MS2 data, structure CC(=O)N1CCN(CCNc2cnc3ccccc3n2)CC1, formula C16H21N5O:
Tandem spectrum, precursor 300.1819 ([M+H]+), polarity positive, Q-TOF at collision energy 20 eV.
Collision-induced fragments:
113.107:2%(C6H13N2+) 141.102:2%(C7H13N2O+) 153.102:2%(C8H13N2O+) 155.118:10%(C8H15N2O+) 172.087:100%(C10H10N3+) 174.103:6%(C10H12N3+) 214.098:3% 300.182:54%(C16H22N5O+)
CCS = 169.2
